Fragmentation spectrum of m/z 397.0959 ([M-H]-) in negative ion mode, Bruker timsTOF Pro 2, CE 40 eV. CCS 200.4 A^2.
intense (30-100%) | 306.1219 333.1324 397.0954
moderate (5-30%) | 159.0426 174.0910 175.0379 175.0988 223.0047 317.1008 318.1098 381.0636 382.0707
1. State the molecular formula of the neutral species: C17H17F3N4O2S
2. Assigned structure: c1(S(=O)(=O)Nc2ccc3nnc(C(C)C)n3c2)ccc(CC(F)(F)F)cc1
3. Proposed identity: N-[3-(propan-2-yl)-[1,2,4]triazolo[4,3-a]pyridin-6-yl]-4-(2,2,2-trifluoroethyl)benzene-1-sulfonamide
